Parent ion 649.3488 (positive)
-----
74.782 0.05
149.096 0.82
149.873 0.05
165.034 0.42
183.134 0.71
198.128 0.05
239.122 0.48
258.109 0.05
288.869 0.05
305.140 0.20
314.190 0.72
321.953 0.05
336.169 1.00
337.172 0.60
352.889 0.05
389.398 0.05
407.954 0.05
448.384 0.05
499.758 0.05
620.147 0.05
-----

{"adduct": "[2M+Na]+", "formula": "C18H23N3O2", "smiles": "CCOc1ccccc1C(C)NC(=O)c1cnn2c1CCCC2", "instrument": "Bruker timsTOF Pro 2", "collision_energy": "20/40/60 eV combined", "ccs": "244.1"}
